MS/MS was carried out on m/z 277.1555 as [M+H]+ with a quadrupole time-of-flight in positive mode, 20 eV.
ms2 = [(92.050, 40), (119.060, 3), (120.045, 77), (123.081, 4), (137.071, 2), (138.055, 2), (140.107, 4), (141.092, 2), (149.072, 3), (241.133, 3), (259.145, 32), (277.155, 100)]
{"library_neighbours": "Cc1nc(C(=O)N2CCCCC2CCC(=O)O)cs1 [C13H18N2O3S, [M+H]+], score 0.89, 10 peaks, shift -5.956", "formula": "C15H20N2O3", "fragments": "259.145 C15H19N2O2+, 120.045 C7H6NO+, 92.050 C6H6N+", "smiles": "N1(C(=O)c2cccc(C)n2)CCCCC1CCC(=O)O"}
